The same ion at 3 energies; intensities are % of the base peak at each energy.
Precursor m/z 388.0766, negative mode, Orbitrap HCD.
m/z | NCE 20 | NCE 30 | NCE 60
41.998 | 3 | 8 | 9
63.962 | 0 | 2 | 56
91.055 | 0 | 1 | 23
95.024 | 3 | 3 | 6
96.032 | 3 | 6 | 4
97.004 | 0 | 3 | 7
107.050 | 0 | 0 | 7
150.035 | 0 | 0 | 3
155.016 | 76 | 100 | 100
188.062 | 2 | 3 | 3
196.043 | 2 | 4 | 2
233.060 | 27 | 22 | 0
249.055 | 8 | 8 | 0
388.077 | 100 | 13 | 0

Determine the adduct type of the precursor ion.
[M-H]-
Write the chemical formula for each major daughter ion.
91.055 C7H7-; 63.962 O2S-
Formula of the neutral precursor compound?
C18H16FN3O4S
Predicted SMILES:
Cc1ccc(S(=O)(=O)n2ccn(CC(=O)Nc3cccc(F)c3)c2=O)cc1
